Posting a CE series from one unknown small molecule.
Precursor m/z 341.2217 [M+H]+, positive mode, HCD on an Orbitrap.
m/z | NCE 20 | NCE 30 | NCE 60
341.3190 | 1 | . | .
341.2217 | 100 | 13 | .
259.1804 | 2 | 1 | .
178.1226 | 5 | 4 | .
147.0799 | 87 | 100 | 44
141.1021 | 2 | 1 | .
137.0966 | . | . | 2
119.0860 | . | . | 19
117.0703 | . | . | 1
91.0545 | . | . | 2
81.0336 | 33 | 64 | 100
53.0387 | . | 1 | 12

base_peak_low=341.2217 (C21H29N2O2+); base_peak_high=81.0336 (C5H5O+)
1. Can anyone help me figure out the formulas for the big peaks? 147.0799 C10H11O+, 119.0860 C9H11+, 81.0336 C5H5O+, 53.0387 C4H5+
2. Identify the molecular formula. C21H28N2O2
3. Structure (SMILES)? C1CN(Cc2ccco2)CCC1CNC(=O)c1c(C)cc(C)cc1C
